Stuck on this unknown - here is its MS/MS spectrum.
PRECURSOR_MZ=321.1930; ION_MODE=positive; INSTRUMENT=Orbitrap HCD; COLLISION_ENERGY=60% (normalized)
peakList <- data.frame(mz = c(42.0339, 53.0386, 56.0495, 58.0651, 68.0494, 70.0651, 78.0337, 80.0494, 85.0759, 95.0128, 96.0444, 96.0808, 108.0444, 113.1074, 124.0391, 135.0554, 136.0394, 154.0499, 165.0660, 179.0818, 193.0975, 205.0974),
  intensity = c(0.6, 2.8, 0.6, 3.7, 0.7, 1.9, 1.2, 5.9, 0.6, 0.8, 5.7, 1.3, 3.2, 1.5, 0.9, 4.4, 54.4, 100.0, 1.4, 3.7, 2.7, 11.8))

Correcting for [M+H]+, the parent compound comes out at 321.1930 - 1.0073 = 320.1857 Da.
How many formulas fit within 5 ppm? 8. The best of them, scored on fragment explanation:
C9H24N10OS +0.6 ppm, 14%
C13H25FN4O4 -0.8 ppm, 12%
C14H29N2O4P -2.4 ppm, 12%
C16H24N4O3 +2.8 ppm, 100%
C14H26F2N4S +3.4 ppm, 58%
Anyone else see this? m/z 136.0394 fits C7H6NO2+ from C16H24N4O3 but nothing from C14H26F2N4S.
Selected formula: C16H24N4O3 (error +2.8 ppm, RDBE 7).
How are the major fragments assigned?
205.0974 C11H13N2O2+, loss of C5H12N2O
179.0818 C9H11N2O2+, loss of C7H14N2O
136.0394 C7H6NO2+, loss of C9H19N3O
135.0554 C7H7N2O+, loss of C9H18N2O2
108.0444 C6H6NO+, loss of C10H19N3O2
96.0444 C5H6NO+, loss of C11H19N3O2
80.0494 C5H6N+, loss of C11H19N3O3
58.0651 C3H8N+, loss of C13H17N3O3
Annotation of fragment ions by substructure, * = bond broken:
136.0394 *C(=O)c1cccn(C)c1=O
108.0444 *c1cccn(C)c1=O
96.0444 *c1cccn(*)c1=O
What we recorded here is N-ethyl-2-[4-(1-methyl-2-oxo-1,2-dihydropyridine-3-carbonyl)-1,4-diazepan-1-yl]acetamide, with formula C16H24N4O3 and SMILES CCNC(=O)CN1CCCN(C(=O)c2cccn(C)c2=O)CC1.
